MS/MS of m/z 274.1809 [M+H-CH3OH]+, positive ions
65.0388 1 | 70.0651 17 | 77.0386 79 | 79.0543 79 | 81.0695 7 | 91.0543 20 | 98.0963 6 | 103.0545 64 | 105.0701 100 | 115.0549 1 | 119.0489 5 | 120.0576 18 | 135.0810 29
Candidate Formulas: C15H28FNO4 (-1.3 ppm), C18H27NO3 (+2.4 ppm), C13H28ClN5O (+5.2 ppm), C16H24FN5 (-5.7 ppm), C11H24FN7O2 (+7.5 ppm); 10 CHNOPSFCl formulas within 10 ppm
Formula: C18H27NO3
Smiles: COc1ccccc1C(C)CC(=O)NC(C)C1(OC)CCC1
Instrument: Bruker timsTOF Pro 2
Collision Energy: 60 eV
Ccs: 161.7
